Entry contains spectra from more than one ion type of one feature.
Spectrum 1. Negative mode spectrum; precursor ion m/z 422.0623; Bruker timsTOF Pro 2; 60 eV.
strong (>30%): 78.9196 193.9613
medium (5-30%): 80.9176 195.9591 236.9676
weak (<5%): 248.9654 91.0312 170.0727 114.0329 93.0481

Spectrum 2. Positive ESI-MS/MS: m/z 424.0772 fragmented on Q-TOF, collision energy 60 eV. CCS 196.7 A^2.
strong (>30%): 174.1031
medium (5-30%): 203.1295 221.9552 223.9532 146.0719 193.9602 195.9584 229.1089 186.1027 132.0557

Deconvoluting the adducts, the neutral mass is 423.0696 from 422.0623 as [M-H]-, 423.0699 from 424.0772 as [M+H]+.
1. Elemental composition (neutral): C20H18BrN5O
2. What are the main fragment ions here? from the [M+H]+ precursor, 221.9552 C9H5BrNO+; 203.1295 C11H15N4+; 193.9602 C8H5BrN+; 174.1031 C10H12N3+; 146.0719 C8H8N3+
3. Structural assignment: n12ccccc1nnc2C1CCCN(C(=O)c2cc3cc(Br)ccc3[nH]2)C1
